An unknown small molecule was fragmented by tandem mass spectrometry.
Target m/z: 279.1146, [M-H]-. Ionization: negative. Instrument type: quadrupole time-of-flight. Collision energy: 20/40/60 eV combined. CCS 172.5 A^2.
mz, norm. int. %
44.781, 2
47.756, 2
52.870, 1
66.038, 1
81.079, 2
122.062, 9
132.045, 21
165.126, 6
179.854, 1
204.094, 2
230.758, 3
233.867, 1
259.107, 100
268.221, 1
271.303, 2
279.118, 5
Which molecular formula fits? C14H17FN2O3. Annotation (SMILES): CC(=O)Nc1ccc(C(=O)N2CCCC2CO)cc1F.
